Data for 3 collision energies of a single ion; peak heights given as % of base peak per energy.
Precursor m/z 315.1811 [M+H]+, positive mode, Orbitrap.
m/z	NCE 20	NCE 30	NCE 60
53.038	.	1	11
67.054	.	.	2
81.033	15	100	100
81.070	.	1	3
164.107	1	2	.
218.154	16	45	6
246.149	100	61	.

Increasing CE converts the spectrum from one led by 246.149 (C15H20NO2+) to one led by 81.033 (C5H5O+).
1. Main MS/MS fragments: 246.149 C15H20NO2+; 218.154 C14H20NO+; 81.033 C5H5O+; 53.038 C4H5+
2. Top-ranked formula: C17H22N4O2
3. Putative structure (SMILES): O=C(c1ccc(Cn2ccnn2)o1)N1CCC2(CCCC2)CC1
